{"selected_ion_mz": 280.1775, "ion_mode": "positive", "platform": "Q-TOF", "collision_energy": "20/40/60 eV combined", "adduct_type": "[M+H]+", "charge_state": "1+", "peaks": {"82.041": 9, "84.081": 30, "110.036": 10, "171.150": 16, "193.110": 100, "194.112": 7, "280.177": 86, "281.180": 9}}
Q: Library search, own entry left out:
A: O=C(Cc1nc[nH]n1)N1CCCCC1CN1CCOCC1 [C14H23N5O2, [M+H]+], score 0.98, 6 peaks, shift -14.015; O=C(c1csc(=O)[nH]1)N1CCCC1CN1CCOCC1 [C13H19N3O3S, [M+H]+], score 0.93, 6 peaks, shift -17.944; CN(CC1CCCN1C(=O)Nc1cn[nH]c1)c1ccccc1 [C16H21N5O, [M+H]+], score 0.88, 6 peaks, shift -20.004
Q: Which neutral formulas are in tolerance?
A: C13H21N5O2 (+2.5 ppm), C11H26N3O3P (-3.4 ppm), C12H26ClN3O2 (-4.1 ppm), C13H29NOS2 (+4.2 ppm), C8H22ClN9 (+5.6 ppm); 8 CHNOPSFCl formulas within 10 ppm
Q: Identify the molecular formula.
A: C13H21N5O2
Q: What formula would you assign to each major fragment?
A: 193.110 C9H13N4O+; 171.150 C9H19N2O+; 84.081 C5H10N+
Q: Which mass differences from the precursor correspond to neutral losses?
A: C4H9NO (morpholine) to 193.110
Q: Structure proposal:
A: O=C(Cc1nc[nH]n1)N1CCCC1CN1CCOCC1
